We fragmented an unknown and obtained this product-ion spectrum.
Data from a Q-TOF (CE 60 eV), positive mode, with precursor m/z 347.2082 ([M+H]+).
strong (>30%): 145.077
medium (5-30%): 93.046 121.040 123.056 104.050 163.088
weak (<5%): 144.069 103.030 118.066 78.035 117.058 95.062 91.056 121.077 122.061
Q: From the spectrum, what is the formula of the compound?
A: C18H26N4O3
Q: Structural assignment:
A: CC(C)Nc1ncccc1C(=O)NC1CCN(C2CCOCC2)C1=O
